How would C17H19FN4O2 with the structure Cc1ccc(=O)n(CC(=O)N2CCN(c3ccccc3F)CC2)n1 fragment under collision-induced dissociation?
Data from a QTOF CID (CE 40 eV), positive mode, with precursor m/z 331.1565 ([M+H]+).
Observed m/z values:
**0-5%** 95.0611 105.0456
**5-30%** 138.0720 [C8H9FN+] 151.0511 [C7H7N2O2+] 181.1144 [C10H14FN2+]
**30-100%** 123.0562
